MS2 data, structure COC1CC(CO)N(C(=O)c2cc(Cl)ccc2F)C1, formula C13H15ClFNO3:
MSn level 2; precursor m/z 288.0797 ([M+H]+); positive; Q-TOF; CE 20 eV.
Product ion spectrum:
82.0658 (15) / 114.0921 (20) / 156.9860 (98) / 174.0127 (5) / 230.0384 (15) / 238.0436 (4) / 256.0541 (33) / 270.0699 (39) / 288.0799 (100)
